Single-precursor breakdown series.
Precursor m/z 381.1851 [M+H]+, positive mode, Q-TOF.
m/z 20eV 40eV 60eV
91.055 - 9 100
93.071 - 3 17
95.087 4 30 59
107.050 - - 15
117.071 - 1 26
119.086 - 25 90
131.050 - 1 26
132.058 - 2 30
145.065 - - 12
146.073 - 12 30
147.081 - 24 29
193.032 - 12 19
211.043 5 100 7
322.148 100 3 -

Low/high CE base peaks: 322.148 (C17H24NO3S+) / 91.055 (C7H7+).
{"formula": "C19H28N2O4S", "smiles": "CC1(C)Cc2cccc(S(=O)(=O)NC(CC(N)=O)C3CCCCC3)c2O1", "name": "3-cyclohexyl-3-(2,2-dimethyl-2,3-dihydro-1-benzofuran-7-sulfonamido)propanamide"}
